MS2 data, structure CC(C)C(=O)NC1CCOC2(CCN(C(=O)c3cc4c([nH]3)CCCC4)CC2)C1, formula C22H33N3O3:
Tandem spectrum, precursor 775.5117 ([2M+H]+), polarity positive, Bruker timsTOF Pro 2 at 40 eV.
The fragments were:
388.260 (100)
241.191 (66)
148.076 (7)
267.171 (5)
